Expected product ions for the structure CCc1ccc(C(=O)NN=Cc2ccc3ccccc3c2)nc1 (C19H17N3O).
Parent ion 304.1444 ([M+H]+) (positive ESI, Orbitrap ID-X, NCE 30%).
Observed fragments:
big peaks: [124.0756]
mid-size peaks: [133.0759; 151.0865; 154.0650; 155.0602; 286.1341; 304.1447]
small peaks: [108.0807; 145.0647]
